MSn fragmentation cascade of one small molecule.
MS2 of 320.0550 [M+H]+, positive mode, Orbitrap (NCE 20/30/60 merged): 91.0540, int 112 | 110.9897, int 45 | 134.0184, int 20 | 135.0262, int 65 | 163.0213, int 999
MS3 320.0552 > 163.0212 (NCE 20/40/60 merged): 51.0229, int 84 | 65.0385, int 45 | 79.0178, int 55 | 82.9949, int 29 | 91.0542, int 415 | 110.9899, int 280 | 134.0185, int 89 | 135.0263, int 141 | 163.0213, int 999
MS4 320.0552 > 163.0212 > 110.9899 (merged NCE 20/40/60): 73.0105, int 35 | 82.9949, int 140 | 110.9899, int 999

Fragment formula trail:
C16H12F2NO2S+ -(C7H5F2NO)-> C9H7OS+ -(C4H4)-> C5H3OS+
1. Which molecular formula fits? C16H11F2NO2S
2. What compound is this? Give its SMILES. O=C(NCc1ccc(-c2ccsc2)o1)c1c(F)cccc1F
